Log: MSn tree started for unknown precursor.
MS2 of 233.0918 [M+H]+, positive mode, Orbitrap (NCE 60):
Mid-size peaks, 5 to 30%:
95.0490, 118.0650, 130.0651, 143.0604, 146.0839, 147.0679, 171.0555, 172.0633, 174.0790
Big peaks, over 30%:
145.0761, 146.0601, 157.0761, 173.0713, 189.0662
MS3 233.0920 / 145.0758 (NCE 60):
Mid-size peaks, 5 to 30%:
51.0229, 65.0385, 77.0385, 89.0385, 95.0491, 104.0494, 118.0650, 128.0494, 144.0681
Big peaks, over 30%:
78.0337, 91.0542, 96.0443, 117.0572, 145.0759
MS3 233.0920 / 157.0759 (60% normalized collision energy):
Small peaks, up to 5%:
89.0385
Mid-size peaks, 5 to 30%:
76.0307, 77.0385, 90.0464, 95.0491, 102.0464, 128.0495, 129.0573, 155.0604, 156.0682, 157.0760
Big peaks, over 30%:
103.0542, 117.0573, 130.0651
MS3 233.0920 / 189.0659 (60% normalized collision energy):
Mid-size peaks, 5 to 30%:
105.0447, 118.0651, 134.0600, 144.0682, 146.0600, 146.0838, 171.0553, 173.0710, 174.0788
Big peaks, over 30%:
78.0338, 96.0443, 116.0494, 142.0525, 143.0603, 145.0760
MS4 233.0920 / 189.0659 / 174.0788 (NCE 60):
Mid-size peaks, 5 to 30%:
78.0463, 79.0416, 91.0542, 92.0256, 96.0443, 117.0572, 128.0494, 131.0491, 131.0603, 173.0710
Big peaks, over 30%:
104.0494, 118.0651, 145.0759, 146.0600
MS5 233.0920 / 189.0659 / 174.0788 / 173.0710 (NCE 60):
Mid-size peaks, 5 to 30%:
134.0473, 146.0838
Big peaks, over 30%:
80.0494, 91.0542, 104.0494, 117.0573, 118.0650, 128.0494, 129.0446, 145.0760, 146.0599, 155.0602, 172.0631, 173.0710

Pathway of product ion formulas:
C12H13N2O3+, minus C3H4O3 gives C9H9N2+
C12H13N2O3+, minus C2H4O3 gives C10H9N2+
C12H13N2O3+, minus C2H4O gives C10H9N2O2+
Formula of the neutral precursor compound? C12H12N2O3
So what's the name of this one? 1-(2-methoxyphenyl)-5-methyl-1H-pyrazole-4-carboxylic acid
What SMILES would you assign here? COc1ccccc1-n1ncc(C(=O)O)c1C
